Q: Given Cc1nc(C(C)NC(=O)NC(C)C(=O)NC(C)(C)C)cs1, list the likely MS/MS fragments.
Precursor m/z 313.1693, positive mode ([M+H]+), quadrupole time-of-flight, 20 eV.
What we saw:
medium: 240.0805	212.0862	143.0648	115.0509	89.0717 | tall: 169.0436	145.1340	126.0377
